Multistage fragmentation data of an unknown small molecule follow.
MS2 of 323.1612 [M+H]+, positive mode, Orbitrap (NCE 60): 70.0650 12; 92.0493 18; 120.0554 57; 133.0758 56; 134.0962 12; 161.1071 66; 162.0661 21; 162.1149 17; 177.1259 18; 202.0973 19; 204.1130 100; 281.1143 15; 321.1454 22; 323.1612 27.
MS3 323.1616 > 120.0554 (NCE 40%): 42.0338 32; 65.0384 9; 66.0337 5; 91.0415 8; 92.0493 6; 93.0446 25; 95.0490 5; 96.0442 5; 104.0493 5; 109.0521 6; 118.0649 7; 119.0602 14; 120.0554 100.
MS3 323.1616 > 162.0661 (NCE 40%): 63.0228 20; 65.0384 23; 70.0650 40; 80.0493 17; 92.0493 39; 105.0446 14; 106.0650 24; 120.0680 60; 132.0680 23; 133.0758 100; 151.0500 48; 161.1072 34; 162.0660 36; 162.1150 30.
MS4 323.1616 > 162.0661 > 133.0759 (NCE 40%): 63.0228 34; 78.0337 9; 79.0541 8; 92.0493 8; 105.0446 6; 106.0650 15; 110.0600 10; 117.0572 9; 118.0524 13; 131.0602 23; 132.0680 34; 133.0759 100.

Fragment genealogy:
C17H19N6O+ -(C11H13N3O)-> C6H6N3+
C17H19N6O+ -(C9H11N3)-> C8H8N3O+
formula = C17H18N6O
smiles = c1cc(C(=O)NCc2ccnc(N3CCCC3)c2)nn2ccnc12
